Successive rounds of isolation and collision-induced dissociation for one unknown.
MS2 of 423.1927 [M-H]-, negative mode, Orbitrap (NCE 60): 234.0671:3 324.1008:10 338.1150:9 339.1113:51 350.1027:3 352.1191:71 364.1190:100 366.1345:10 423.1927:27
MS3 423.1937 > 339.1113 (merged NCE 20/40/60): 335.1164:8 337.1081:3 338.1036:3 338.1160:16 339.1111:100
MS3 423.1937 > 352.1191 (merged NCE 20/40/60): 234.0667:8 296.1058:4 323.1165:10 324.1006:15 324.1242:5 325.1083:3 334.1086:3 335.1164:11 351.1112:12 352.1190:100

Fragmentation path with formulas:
C25H23N6O- -(C5H10N)-> C20H13N5O-
C25H23N6O- -(C4H9N)-> C21H14N5O-
1. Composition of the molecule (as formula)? C25H24N6O
2. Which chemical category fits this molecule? Phenylbenzimidazoles
3. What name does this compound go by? Pibenzimol
4. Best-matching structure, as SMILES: CN1CCN(c2ccc3nc(-c4ccc5nc(-c6ccc(O)cc6)[nH]c5c4)[nH]c3c2)CC1
